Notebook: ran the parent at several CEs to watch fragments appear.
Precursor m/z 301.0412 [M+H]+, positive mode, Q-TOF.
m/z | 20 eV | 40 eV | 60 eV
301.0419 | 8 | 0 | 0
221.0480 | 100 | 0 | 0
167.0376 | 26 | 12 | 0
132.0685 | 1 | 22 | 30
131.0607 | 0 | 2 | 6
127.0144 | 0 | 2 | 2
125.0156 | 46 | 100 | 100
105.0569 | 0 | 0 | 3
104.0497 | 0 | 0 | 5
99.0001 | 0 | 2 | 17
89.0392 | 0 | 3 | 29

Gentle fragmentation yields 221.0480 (C11H10ClN2O+) as the main ion, while stronger fragmentation makes 125.0156 (C7H6Cl+) the main ion.
Fragment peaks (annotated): 221.0480 C11H10ClN2O+, 167.0376 C8H8ClN2+, 132.0685 C8H8N2+, 125.0156 C7H6Cl+, 89.0392 C7H5+
What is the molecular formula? C12H13ClN2O3S
What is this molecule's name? 3-[(2-chlorophenyl)methyl]-5-(2-methanesulfonylethyl)-1,2,4-oxadiazole
Proposed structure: CS(=O)(=O)CCc1nc(Cc2ccccc2Cl)no1
